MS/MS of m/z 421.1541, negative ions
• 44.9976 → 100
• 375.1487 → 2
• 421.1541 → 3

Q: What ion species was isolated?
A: [M+HCOO]-
Q: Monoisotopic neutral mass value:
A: 376.1569
Q: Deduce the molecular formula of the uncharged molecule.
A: C18H24N4O3S
Q: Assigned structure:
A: N(CCc1ccccc1)C(=O)C1CCN(S(=O)(=O)c2cn(C)cn2)CC1
Q: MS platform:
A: Orbitrap ID-X
Q: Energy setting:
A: NCE 15%
